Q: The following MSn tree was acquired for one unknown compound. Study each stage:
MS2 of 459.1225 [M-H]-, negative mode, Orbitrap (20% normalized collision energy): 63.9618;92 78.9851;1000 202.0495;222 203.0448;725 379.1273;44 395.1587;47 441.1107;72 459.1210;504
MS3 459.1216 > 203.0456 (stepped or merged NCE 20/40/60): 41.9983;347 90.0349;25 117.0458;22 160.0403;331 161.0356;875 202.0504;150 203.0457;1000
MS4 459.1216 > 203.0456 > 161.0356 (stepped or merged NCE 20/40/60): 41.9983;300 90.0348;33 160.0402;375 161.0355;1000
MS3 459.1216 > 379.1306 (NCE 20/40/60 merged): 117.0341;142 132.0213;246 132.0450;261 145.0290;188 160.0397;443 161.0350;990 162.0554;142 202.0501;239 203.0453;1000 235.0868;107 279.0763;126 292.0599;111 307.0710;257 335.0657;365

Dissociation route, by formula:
C22H23N2O7S- -(C12H16O4S)-> C10H7N2O3- -(C2H2O)-> C8H5N2O2-
C22H23N2O7S- -(CH4O2S)-> C21H19N2O5-
formula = C22H24N2O7S
name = Apremilast
smiles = c1(OCC)cc(C(CS(C)(=O)=O)N2C(=O)c3cccc(NC(C)=O)c3C2=O)ccc1OC
